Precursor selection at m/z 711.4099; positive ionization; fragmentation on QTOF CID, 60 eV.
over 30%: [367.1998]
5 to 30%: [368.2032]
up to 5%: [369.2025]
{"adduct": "[2M+Na]+", "formula": "C20H28N2O3", "precursor_ion": "C40H56N4NaO6+", "fragments": "367.1998 C20H28N2NaO3+"}
